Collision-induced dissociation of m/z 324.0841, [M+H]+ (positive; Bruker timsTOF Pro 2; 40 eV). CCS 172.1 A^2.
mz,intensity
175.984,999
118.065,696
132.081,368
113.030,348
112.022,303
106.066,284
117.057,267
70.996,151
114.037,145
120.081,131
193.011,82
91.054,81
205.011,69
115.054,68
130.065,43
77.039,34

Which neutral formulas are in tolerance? C14H17N3O2S2 (+1.9 ppm), C11H10FN7O4 (-3.1 ppm), C9H19ClFNO8 (-4.6 ppm), C8H20Cl2FN5OS (+5.8 ppm), C14H11F6NO (+7.2 ppm); 68 CHNOPSFCl formulas within 10 ppm. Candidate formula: C14H17N3O2S2. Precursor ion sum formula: C14H18N3O2S2+. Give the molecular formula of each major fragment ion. 175.984 C5H6NO2S2+; 132.081 C9H10N+; 118.065 C8H8N+; 117.057 C8H7N+; 114.037 C5H8NS+; 113.030 C5H7NS+; 112.022 C5H6NS+; 106.066 C7H8N+. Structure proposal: c1(S(=O)(=O)N2CC(Nc3ccccc3)C2)sc(C)nc1C.
